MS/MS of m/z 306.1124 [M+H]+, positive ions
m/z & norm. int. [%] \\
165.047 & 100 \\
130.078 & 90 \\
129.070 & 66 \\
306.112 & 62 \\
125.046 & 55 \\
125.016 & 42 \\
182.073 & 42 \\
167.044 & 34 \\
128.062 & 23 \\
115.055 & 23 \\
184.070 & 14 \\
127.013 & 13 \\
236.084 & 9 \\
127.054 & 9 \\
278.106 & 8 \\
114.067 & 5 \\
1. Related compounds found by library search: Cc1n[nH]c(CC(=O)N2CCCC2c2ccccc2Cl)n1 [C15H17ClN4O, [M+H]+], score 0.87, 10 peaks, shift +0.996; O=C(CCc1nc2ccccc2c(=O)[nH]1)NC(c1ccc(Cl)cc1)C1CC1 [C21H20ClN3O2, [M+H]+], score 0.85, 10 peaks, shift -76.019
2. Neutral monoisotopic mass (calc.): 305.1043
3. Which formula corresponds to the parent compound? C14H16ClN5O
4. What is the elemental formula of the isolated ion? C14H17ClN5O+
5. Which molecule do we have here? 1-[2-(4-chlorophenyl)pyrrolidin-1-yl]-3-(2H-1,2,3,4-tetrazol-5-yl)propan-1-one
6. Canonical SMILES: O=C(CCc1nn[nH]n1)N1CCCC1c1ccc(Cl)cc1
7. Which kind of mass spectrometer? Bruker timsTOF Pro 2
8. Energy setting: 20/40/60 eV combined
9. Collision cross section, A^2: 171.0
